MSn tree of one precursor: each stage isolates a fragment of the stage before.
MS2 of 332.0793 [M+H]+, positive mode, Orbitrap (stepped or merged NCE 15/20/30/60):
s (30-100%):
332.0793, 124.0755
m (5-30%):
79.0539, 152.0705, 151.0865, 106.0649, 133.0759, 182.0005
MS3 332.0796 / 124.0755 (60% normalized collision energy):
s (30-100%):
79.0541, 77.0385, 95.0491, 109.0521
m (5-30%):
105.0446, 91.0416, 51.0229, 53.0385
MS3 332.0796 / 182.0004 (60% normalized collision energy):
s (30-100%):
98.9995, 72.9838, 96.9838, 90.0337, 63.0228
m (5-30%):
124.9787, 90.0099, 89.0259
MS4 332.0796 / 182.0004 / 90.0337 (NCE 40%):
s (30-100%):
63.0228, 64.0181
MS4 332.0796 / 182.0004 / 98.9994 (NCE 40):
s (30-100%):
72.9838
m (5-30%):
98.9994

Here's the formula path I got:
C16H15ClN3O3+, minus C8H10N2O gives C8H5ClNO2+, minus C2HClO2 gives C6H4N+
C16H15ClN3O3+, minus C8H10N2O gives C8H5ClNO2+, minus C3HNO2 gives C5H4Cl+
Which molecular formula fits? C16H14ClN3O3. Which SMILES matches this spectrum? CCc1ccc(C(=O)NN=Cc2cc3c(cc2Cl)OCO3)nc1.
